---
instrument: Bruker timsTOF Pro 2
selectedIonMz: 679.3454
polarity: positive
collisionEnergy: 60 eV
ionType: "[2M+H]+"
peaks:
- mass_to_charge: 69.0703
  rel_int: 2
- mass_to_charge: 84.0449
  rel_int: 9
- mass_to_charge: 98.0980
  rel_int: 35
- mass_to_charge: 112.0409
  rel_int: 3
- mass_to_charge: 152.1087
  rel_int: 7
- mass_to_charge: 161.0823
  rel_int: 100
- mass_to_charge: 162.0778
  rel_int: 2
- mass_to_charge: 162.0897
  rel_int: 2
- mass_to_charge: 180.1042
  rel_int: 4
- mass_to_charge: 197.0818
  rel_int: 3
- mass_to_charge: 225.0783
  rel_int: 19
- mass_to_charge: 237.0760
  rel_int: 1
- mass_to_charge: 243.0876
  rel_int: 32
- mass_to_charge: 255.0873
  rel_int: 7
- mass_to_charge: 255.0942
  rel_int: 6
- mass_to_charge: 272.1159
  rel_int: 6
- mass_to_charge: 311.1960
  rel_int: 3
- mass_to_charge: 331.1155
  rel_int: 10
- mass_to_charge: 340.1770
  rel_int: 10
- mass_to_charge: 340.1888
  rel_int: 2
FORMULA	C18H21N5O2
GROUPS	amide, lactam, benzene ring
SMILES	c1(-c2ccccc2NC(=O)C2CC(=O)N(C3CCCC3)C2)nnc[nH]1
NAME	1-cyclopentyl-5-oxo-N-[2-(4H-1,2,4-triazol-3-yl)phenyl]pyrrolidine-3-carboxamide
